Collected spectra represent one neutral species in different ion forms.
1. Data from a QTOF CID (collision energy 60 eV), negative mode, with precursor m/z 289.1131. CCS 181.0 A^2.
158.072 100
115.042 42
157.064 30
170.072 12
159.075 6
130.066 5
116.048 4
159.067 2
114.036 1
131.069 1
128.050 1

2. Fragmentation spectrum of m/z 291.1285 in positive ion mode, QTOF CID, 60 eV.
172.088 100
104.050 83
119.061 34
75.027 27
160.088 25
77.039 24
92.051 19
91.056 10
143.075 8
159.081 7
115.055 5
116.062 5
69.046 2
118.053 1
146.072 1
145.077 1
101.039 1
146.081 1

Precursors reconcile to 290.1204 from 289.1131 as [M-H]-, 290.1212 from 291.1285 as [M+H]+.
FORMULA: C14H18N4OS
FRAGMENTS: from the [M-H]- precursor, 170.072 C10H8N3-, 158.072 C9H8N3-
SMILES: CSC(C)C(=O)NCCc1nc(-c2ccccc2)n[nH]1
